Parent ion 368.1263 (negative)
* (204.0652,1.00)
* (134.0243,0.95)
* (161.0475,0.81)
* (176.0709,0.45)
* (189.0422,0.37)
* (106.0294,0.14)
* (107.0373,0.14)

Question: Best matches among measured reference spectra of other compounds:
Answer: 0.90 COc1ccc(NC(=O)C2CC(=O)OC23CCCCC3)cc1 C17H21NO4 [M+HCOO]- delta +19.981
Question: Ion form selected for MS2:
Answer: [M+Cl]-
Question: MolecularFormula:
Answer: C18H23NO5
Question: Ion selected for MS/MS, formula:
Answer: C18H23ClNO5-
Question: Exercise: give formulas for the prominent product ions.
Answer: 204.0652 C11H10NO3-, 161.0475 C9H7NO2-, 134.0243 C7H4NO2-
Question: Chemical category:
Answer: Benzenoids > Benzene and substituted derivatives > Anilides
Question: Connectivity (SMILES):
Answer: COc1ccc(NC(=O)C2CC(=O)OC23CCOC(C)(C)C3)cc1
Question: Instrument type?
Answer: Orbitrap ID-X, MSn scans merged into one pseudo-MS2
Question: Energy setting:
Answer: NCE 15/20/40/60 merged
